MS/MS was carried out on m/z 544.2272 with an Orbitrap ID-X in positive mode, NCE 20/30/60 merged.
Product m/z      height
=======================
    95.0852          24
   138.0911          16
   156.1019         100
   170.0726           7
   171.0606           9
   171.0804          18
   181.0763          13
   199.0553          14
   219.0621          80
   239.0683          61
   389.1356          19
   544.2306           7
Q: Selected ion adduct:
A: [M+H]+
Q: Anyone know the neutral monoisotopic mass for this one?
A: 543.2208
Q: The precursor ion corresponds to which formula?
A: C28H32F6NO3+
Q: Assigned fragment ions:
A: 389.1356 C22H20F3O3+; 239.0683 C13H10F3O+; 219.0621 C13H9F2O+; 156.1019 C8H14NO2+; 138.0911 C8H12NO+; 95.0852 C7H11+
Q: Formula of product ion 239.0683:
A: C13H10F3O+
Q: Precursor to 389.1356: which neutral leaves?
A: C6H12F3N
Q: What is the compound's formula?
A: C28H31F6NO3
Q: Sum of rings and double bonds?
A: 11
Q: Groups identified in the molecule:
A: carboxylic acid; tertiary amine; benzene ring; piperidine; pyrrolidine; trifluoromethyl
Q: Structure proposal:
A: CC(c1ccc2ccc(OC3CCC(C(F)(F)F)CC3)c(C(F)(F)F)c2c1)N1C2CCC1CC(C(=O)O)C2
Q: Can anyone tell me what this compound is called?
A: Autotaxin modulator 1
